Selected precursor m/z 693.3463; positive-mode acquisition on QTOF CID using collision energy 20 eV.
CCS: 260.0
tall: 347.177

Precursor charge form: [2M+H]+
Chemical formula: C19H23FN2O3
What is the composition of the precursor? C38H47F2N4O6+
For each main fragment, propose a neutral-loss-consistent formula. 347.177 C19H24FN2O3+
